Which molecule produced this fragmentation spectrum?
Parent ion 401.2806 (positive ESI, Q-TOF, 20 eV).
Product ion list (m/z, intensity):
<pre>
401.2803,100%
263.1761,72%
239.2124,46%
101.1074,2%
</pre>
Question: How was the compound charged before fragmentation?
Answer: [M+H]+
Question: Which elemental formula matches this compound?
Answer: C24H36N2O3
Question: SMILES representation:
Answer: C(CC(=O)N1CCCN(C(=O)CCc2ccc(OC)cc2)CC1)C1CCCCC1
Question: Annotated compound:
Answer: 3-cyclohexyl-1-{4-[3-(4-methoxyphenyl)propanoyl]-1,4-diazepan-1-yl}propan-1-one
